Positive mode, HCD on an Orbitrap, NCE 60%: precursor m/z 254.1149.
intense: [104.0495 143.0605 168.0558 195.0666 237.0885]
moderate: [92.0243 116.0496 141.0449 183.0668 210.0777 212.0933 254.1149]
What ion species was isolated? [M+H]+. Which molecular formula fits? C12H11N7. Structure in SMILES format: Nc1nc(N)c2nc(-c3ccccc3)c(N)nc2n1. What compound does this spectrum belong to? triamterene.
